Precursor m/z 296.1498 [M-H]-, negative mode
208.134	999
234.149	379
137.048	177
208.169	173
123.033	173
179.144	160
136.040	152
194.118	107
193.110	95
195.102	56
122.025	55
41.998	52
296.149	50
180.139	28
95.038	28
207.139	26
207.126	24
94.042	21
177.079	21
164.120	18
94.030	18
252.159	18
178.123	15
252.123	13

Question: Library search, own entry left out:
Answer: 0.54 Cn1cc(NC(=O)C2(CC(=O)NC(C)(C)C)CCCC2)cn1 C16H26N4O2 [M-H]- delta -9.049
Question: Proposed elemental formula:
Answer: C15H23NO5
Question: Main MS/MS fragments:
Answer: 234.149 C14H20NO2-, 208.169 C13H22NO-, 208.134 C12H18NO2-, 194.118 C11H16NO2-, 193.110 C11H15NO2-, 137.048 C7H7NO2-, 136.040 C7H6NO2-, 123.033 C6H5NO2-
Question: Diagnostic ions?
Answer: 41.998 = cyanate
Question: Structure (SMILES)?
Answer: CCCCCCC1=C(C)C(=O)N(C(C(=O)O)C(C)O)C1=O
Question: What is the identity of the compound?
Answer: 2-(3-hexyl-4-methyl-2,5-dioxopyrrol-1-yl)-3-hydroxybutanoic acid
Question: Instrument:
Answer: Orbitrap ID-X, MSn scans merged into one pseudo-MS2
Question: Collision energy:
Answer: stepped or merged NCE 20/30/40/60
